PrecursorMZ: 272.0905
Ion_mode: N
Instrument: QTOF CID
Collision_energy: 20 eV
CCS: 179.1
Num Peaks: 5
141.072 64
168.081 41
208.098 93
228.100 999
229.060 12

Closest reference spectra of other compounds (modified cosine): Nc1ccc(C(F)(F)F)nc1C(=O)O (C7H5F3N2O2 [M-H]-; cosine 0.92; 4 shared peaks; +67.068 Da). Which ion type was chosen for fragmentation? [M-H]-. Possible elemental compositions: C13H14F3NO2 (+0.4 ppm), C11H11N7O2 (+1.3 ppm), C10H15F4NO3 (-3.8 ppm); 28 CHNOPSFCl formulas within 10 ppm. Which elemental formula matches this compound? C13H14F3NO2. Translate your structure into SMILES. O=C(O)c1ccc(CN2CCC(F)(F)CC2)cc1F. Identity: 4-[(4,4-difluoropiperidin-1-yl)methyl]-2-fluorobenzoic acid.
